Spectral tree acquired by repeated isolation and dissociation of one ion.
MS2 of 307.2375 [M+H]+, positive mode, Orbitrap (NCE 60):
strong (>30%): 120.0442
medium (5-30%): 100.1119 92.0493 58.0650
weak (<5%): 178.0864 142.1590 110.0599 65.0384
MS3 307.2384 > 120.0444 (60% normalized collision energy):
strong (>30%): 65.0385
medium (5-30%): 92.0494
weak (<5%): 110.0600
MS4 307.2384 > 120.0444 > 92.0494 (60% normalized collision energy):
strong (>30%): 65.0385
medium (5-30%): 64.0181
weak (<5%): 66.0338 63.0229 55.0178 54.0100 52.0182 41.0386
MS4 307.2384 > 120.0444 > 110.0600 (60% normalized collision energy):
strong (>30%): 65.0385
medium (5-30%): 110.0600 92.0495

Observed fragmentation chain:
C18H31N2O2+ -(C11H25NO)-> C7H6NO+ -(CO)-> C6H6N+
formula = C18H30N2O2
smiles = CCCCN(CCCC)CCCOC(=O)c1ccc(N)cc1
name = butacaine
